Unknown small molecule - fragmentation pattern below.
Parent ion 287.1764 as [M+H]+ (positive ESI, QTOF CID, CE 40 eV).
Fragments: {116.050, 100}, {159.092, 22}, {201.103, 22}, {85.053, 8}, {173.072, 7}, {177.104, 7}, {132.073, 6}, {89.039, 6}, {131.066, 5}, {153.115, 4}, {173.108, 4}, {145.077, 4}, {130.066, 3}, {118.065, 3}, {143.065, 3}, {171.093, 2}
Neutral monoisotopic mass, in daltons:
286.1681
What's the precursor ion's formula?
C17H23N2O2+
Fragment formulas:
201.103 C12H13N2O+, 177.104 C10H13N2O+, 173.072 C10H9N2O+, 159.092 C10H11N2+, 153.115 C9H15NO+, 116.050 C8H6N+, 89.039 C7H5+, 85.053 C4H7NO+
Assignment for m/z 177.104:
C10H13N2O+
What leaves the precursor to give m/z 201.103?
C5H10O
Suggest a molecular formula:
C17H22N2O2
Rings/DBs:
8
Does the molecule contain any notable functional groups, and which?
alcohol; tertiary amine; nitrile; benzene ring; morpholine
Identify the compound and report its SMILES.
N#Cc1ccccc1CN1CCOCC1C1CCCC1O
